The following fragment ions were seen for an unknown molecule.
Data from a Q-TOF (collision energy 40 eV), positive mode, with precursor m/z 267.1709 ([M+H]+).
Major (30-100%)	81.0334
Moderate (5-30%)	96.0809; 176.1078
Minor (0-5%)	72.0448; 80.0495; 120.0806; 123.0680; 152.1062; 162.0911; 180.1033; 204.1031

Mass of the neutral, [M+H]+ basis: 267.1709 - 1.0073 = 266.1636 Da
My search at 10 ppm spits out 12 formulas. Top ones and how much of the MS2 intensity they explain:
C7H22N8OS -0.4 ppm, 14%
C14H22N2O3 +2.2 ppm, 99%
C8H23N6O2P +6.1 ppm, 17%
C12H19FN6 -7.1 ppm, 93%
C7H19FN8O2 +8.0 ppm, 19%
Discriminating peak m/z 176.1078: C14H22N2O3 explains as C11H14NO+; C12H19FN6 has no candidate.
Fragment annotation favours C14H22N2O3, with a +2.2 ppm error and RDBE of 5.
So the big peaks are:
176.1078 C11H14NO+, loss of C3H9NO2
96.0809 C6H10N+, loss of C8H13NO3
81.0334 C5H5O+, loss of C9H18N2O2
Formula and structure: C14H22N2O3; C1N(Cc2ccco2)CCCC1(O)CC(=O)N(C)C
Similar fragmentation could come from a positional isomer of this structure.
